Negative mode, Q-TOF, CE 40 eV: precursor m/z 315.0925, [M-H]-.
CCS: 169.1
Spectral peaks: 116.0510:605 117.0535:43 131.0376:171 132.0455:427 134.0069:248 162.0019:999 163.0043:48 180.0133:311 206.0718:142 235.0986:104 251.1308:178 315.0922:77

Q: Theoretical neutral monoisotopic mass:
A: 316.0994
Q: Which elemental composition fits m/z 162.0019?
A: C8H4NOS-
Q: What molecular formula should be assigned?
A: C15H16N4O2S
Q: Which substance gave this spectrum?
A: 4-cyano-N-[4-(dimethylamino)pyridin-3-yl]-2-methylbenzene-1-sulfonamide
Q: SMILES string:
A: Cc1cc(C#N)ccc1S(=O)(=O)Nc1cnccc1N(C)C
